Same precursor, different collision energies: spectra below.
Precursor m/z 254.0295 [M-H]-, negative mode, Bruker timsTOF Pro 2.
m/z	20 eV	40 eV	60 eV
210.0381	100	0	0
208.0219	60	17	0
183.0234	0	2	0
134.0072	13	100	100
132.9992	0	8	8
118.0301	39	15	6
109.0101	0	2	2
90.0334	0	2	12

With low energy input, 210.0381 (C13H8NS-) is the prominent product ion; with high energy input, 134.0072 (C7H4NS-) is.
1. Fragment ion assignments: 210.0381 C13H8NS-; 208.0219 C13H6NS-; 134.0072 C7H4NS-
2. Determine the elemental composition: C14H9NO2S
3. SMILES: c1(Sc2ccccc2C(=O)O)ccccc1C#N
